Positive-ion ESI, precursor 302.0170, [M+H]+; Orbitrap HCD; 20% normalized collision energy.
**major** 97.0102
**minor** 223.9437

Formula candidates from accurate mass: C7H10F2N3O4PS (-0.2 ppm), C13H13Cl2NOS (+0.8 ppm), C12H13ClNO2PS (+1.4 ppm), C8H8Cl2F3N5 (-3.9 ppm), C9H11ClF2NO4P (+5.0 ppm); 30 CHNOPSFCl formulas within 5 ppm
Candidate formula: C13H13Cl2NOS
Looking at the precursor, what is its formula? C13H14Cl2NOS+
Structure, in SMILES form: COc1c(Cl)cc(Cl)cc1CNCc1cccs1
